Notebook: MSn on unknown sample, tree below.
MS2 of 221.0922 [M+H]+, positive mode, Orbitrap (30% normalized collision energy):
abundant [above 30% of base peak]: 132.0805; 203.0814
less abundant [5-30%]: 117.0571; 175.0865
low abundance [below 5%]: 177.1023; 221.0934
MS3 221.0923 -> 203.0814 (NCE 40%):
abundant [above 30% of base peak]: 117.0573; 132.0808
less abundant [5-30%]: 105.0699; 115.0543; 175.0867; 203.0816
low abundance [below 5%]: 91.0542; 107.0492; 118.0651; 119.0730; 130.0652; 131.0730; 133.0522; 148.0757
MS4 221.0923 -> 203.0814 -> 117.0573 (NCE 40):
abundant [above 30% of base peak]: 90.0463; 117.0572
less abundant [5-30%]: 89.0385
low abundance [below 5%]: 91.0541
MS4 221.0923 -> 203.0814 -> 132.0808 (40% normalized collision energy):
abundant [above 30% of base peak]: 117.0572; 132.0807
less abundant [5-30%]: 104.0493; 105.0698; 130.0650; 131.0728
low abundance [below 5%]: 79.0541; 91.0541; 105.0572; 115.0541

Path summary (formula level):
C11H13N2O3+ -(H2O)-> C11H11N2O2+ -(C3H4NO2)-> C8H7N+
C11H13N2O3+ -(H2O)-> C11H11N2O2+ -(C2HNO2)-> C9H10N+
1. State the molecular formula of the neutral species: C11H12N2O3
2. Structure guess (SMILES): Cc1c(C(=O)O)cccc1N1CCNC1=O
